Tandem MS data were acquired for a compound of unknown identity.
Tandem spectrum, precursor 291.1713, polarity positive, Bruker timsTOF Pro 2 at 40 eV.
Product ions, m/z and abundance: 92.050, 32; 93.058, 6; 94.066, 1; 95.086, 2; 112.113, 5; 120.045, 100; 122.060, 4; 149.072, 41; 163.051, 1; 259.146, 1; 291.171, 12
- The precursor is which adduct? [M+H]+
- So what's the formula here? C16H22N2O3
- Tentative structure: COC(=O)C1(CNC(=O)c2cccnc2C)CCCCC1
